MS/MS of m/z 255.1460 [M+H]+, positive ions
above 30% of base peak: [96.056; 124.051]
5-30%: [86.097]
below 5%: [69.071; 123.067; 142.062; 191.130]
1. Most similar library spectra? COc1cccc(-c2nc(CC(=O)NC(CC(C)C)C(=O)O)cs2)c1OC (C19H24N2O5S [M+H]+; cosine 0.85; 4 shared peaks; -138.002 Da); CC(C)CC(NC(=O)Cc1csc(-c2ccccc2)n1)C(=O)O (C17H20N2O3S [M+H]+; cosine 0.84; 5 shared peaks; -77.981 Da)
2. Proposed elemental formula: C11H18N4O3
3. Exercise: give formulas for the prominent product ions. 124.051 C5H6N3O+; 123.067 C5H7N4+; 96.056 C4H6N3+; 86.097 C5H12N+
4. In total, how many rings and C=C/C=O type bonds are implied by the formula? 5
5. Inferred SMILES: CCCCC(NC(=O)Cc1nc(C)n[nH]1)C(=O)O
6. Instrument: Bruker timsTOF Pro 2
7. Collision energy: 40 eV
8. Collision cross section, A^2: 166.0
